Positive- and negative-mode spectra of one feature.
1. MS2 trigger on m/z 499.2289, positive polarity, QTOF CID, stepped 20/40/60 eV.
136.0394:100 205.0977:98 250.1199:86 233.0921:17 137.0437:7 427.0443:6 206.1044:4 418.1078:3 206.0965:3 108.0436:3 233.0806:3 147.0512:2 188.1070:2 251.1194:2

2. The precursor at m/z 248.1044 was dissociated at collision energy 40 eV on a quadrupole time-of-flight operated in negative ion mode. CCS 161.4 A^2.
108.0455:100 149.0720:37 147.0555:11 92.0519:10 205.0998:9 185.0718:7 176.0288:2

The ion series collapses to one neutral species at 249.1108 from 499.2289 as [2M+H]+, 249.1117 from 248.1044 as [M-H]-.
From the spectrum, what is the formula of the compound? C12H15N3O3
Give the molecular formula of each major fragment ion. from the [2M+H]+ precursor, 250.1199 C12H16N3O3+, 233.0921 C12H13N2O3+, 205.0977 C11H13N2O2+, 136.0394 C7H6NO2+
SMILES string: Cc1cc(C(=O)N2CCCC2C(N)=O)cc(O)n1
Name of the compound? (2S)-1-(2-hydroxy-6-methylpyridine-4-carbonyl)pyrrolidine-2-carboxamide
